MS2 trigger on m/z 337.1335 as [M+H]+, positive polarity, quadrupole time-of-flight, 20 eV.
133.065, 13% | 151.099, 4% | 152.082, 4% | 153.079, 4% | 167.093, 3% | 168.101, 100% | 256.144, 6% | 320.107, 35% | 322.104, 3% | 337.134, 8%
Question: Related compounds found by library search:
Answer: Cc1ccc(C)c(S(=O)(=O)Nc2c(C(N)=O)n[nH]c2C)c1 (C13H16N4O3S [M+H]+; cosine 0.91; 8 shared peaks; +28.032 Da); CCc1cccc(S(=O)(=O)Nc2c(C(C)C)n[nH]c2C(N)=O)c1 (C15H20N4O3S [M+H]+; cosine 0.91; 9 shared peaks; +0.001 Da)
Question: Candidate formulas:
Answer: C15H20N4O3S (+1.8 ppm), C9H21N8O2PS (+4.9 ppm), C12H22Cl2N6O (+9.0 ppm), C11H24Cl2F2N4O (-9.8 ppm); 66 CHNOPSFCl formulas within 10 ppm
Question: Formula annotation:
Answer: C15H20N4O3S
Question: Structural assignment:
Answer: Cc1ccc(C)c(S(=O)(=O)Nc2c(C(C)C)n[nH]c2C(N)=O)c1
